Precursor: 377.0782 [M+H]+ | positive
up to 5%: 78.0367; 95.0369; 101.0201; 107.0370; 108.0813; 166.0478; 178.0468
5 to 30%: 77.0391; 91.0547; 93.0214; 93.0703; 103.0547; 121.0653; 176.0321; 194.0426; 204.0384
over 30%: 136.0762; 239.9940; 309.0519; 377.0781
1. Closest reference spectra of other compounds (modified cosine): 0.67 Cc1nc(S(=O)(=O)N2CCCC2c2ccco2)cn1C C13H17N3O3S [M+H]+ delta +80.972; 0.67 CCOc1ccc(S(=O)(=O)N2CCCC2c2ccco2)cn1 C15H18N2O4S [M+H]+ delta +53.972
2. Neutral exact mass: 376.0705
3. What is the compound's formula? C15H15F3N2O4S
4. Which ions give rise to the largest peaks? 309.0519 C11H12F3N2O3S+, 239.9940 C7H5F3NO3S+, 176.0321 C7H5F3NO+, 136.0762 C8H10NO+, 103.0547 C8H7+, 93.0214 C5H3NO+, 91.0547 C7H7+, 77.0391 C6H5+
5. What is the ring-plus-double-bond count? 8
6. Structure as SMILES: O(CC(F)(F)F)c1ccc(S(=O)(=O)N2CCCC2c2ccco2)cn1
7. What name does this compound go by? 5-{[2-(furan-2-yl)pyrrolidin-1-yl]sulfonyl}-2-(2,2,2-trifluoroethoxy)pyridine
8. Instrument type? Bruker timsTOF Pro 2
9. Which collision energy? stepped 20/40/60 eV
10. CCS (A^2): 177.0
